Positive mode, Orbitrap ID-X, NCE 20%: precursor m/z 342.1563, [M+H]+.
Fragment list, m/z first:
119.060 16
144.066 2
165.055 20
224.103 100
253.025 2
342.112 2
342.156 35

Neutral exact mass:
341.1488
Which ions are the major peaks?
224.103 C10H14N3O3+; 119.060 C7H7N2+
Which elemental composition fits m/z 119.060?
C7H7N2+
Formula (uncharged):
C17H19N5O3
rdbe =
11
Top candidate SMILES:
COC(=O)C(C)(Cn1cnc2ccccc21)NC(=O)Cn1cccn1
